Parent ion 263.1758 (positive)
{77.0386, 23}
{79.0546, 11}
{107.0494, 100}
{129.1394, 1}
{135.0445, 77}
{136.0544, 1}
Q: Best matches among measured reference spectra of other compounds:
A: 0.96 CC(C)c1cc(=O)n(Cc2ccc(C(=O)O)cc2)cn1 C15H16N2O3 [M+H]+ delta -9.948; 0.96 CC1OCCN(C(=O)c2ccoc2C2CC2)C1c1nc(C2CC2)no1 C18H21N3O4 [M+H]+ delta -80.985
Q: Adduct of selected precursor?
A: [M+H]+
Q: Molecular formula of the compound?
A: C15H22N2O2
Q: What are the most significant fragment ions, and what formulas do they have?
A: 135.0445 C8H7O2+, 107.0494 C7H7O+, 77.0386 C6H5+
Q: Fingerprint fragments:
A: 77.0386 = phenyl
Q: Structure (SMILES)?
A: Cc1ccc(O)cc1C(=O)N1CC(C)N(C)CC1C
Q: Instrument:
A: Bruker timsTOF Pro 2
Q: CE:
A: 40 eV
Q: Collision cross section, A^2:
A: 164.1
